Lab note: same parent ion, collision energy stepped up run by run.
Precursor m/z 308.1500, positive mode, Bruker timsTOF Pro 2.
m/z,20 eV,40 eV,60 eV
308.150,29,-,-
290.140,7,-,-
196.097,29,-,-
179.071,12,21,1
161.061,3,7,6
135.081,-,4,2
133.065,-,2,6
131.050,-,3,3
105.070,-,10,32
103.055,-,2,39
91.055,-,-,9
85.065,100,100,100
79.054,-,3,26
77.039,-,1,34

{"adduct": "[M+H]+", "fragments": "196.097 C10H14NO3+; 179.071 C10H11O3+; 105.070 C8H9+; 103.055 C8H7+; 85.065 C5H9O+; 79.054 C6H7+; 77.039 C6H5+", "formula": "C16H21NO5", "smiles": "COc1cc(C(=O)O)ccc1CCNC(=O)C1(C)CCCO1", "name": "3-methoxy-4-{2-[(2-methyloxolan-2-yl)formamido]ethyl}benzoic acid"}
